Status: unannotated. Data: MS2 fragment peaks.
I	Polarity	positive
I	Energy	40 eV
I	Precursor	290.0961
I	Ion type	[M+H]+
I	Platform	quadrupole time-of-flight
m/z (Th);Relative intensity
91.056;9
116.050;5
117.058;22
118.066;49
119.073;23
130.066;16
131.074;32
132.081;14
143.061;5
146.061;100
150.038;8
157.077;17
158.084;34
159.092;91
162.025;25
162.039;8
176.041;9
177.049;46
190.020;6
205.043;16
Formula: C14H15N3O2S
Smiles: Cc1cccc(-n2ccnc2S(=O)(=O)CCCC#N)c1
